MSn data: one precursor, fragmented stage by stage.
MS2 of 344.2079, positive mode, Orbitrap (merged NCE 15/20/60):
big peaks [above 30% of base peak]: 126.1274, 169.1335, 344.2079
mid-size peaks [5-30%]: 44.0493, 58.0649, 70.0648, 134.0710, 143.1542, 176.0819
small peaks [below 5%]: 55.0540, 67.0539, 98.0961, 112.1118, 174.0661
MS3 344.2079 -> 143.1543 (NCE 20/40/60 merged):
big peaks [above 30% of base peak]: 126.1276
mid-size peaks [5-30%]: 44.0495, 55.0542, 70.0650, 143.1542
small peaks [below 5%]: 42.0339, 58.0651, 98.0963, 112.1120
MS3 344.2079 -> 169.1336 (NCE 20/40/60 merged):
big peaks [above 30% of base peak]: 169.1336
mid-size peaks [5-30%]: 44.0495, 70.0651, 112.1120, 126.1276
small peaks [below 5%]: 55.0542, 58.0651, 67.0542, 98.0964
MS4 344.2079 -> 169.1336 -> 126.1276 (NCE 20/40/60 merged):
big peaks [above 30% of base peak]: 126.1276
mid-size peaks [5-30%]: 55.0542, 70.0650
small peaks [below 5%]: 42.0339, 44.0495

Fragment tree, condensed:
C18H26N5O2+ -(C10H7N3O2)-> C8H19N2+
C18H26N5O2+ -(C9H9N3O)-> C9H17N2O+ -(CHNO)-> C8H16N+
1. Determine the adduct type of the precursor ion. [M+H]+
2. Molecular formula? C18H25N5O2
3. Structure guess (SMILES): Cc1nc(-c2cccc(NC(=O)NCCC3CCN(C)CC3)c2)no1
